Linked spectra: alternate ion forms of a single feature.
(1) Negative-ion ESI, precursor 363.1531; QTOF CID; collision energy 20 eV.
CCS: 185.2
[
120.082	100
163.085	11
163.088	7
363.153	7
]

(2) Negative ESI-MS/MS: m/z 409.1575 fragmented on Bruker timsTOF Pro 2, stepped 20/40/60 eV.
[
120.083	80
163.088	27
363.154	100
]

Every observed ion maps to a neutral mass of 364.1604 from 363.1531 as [M-H]-, 364.1593 from 409.1575 as [M+HCOO]-.
Question: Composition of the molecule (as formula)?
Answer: C19H22F2N2O3
Question: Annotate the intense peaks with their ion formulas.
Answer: from the [M+HCOO]- precursor, 363.154 C19H21F2N2O3-; 163.088 C9H11N2O-
Question: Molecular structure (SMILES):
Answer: COc1cc(CCNC(=O)Nc2ccc(C)cc2C)ccc1OC(F)F
